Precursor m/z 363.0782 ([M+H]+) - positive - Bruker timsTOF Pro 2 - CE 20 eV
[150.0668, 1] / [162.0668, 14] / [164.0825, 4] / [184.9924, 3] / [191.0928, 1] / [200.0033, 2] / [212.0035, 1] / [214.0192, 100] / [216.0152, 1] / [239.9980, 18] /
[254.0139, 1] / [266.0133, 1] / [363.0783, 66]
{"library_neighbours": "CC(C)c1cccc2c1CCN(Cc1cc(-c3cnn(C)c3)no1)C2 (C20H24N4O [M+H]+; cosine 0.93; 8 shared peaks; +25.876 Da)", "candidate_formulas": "C11H14N4O10 (-0.2 ppm), C17H16Cl2N4O (+2.2 ppm), C9H20Cl2N6O3S (+4.0 ppm), C15H12ClFN6O2 (+4.1 ppm), C15H14N4O5S (+6.7 ppm); 145 CHNOPSFCl formulas within 10 ppm", "formula": "C17H16Cl2N4O", "precursor_ion": "C17H17Cl2N4O+", "fragments": "214.0192 C10H10Cl2N+; 164.0825 C8H10N3O+; 162.0668 C8H8N3O+", "smiles": "Cn1cc(-c2cc(CN3CCc4cc(Cl)cc(Cl)c4C3)on2)cn1"}
